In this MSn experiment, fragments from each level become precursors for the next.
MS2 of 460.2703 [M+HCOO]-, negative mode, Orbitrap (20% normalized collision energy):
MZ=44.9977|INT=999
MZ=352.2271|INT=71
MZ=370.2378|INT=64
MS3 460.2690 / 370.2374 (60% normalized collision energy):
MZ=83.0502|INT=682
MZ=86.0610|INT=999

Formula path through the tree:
C26H38NO6-, minus C3H6O3 gives C23H32NO3-
Q: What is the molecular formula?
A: C25H37NO4
Q: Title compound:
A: Bimatoprost
Q: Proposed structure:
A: CCNC(=O)CCCC=CCC1C(O)CC(O)C1C=CC(O)CCc1ccccc1
